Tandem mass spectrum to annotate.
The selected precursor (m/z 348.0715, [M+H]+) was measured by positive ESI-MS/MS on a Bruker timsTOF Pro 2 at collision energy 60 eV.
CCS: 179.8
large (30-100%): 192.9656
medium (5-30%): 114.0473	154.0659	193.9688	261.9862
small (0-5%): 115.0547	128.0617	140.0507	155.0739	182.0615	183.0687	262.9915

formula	C16H18BrN3O
name	(3R)-1-[5-(4-bromophenyl)-1-methyl-1H-pyrrole-2-carbonyl]pyrrolidin-3-amine
smiles	Cn1c(C(=O)N2CCC(N)C2)ccc1-c1ccc(Br)cc1
